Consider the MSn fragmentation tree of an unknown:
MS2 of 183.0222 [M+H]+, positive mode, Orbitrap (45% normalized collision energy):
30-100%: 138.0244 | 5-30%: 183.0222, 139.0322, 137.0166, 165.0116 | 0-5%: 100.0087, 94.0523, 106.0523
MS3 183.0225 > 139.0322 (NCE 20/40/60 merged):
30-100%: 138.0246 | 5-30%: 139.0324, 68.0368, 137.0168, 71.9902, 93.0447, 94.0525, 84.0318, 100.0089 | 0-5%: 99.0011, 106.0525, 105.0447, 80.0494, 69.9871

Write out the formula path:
C7H7N2O2S+ -(CO2)-> C6H7N2S+
FORMULA: C7H6N2O2S
SMILES: O=C(O)Cc1csc2nccn12
NAME: 2-{imidazo[2,1-b][1,3]thiazol-3-yl}acetic acid
